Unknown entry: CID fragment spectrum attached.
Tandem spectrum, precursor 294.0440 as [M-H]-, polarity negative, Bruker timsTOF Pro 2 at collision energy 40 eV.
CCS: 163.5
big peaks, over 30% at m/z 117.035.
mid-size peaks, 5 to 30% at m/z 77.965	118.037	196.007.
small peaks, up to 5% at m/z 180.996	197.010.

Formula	C13H13NO5S
Rdbe	8
Smiles	O=C(O)C(NS(=O)(=O)c1cc2ccccc2o1)C1CC1
Name	2-(1-benzofuran-2-sulfonamido)-2-cyclopropylacetic acid
